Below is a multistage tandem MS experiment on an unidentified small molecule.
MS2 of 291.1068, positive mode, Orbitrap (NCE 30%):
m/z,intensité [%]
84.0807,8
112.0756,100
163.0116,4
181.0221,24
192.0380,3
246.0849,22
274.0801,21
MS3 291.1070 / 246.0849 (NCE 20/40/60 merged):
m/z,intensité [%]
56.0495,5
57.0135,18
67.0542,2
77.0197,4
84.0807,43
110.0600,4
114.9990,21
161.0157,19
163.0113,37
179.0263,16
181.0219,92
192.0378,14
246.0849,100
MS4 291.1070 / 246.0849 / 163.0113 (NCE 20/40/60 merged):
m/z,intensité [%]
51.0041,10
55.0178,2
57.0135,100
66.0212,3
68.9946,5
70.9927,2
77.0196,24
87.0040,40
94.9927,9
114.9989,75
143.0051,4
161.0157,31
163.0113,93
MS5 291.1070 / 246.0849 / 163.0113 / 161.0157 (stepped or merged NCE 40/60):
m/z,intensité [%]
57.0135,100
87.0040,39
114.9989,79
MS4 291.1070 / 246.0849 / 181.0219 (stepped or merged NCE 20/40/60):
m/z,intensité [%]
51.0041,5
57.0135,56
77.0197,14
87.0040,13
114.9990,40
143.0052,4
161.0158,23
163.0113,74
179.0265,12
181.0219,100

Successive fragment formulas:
C11H14F3N4O2+, minus CH3NO gives C10H11F3N3O+, minus C5H9N gives C5H2F3N2O+
C11H14F3N4O2+, minus CH3NO gives C10H11F3N3O+, minus C2H8FN gives C8H3F2N2O+
{"adduct": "[M+H]+", "formula": "C11H13F3N4O2", "smiles": "NC(=O)C1CCCN(C(=O)c2cc(C(F)(F)F)[nH]n2)C1", "name": "1-[3-(trifluoromethyl)-1H-pyrazole-5-carbonyl]piperidine-3-carboxamide"}
